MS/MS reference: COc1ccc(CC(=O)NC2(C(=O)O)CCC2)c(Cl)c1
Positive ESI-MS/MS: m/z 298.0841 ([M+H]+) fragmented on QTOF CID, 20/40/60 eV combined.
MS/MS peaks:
m/z 155.026(100) <C8H8ClO+>, 116.071(15) <C5H10NO2+>, 252.079(8) <C13H15ClNO2+>, 91.055(8) <C7H7+>, 112.008(5) <C6H5Cl+>, 70.066(5) <C4H8N+>, 125.016(3) <C7H6Cl+>.
